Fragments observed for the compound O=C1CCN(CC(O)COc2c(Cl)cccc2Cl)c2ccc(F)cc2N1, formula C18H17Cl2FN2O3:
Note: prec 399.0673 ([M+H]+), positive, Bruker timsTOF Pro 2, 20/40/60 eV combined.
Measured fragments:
- 137.052	27
- 139.067	10
- 151.067	62
- 153.083	19
- 164.075	9
- 177.083	36
- 178.091	65
- 193.078	12
- 339.047	9
- 357.058	100
- 381.058	15
- 399.069	89
